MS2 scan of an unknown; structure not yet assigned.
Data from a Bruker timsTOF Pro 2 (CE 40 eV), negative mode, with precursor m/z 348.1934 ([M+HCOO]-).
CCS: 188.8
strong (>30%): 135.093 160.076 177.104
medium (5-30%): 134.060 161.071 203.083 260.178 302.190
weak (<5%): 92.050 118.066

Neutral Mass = 303.1947
Precursor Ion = C18H26N3O4-
Formula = C17H25N3O2
Rdbe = 7
Groups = amide; urea; benzene ring
Smiles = CC(=O)Nc1cccc(C(C)NC(=O)NC2CCCCC2)c1
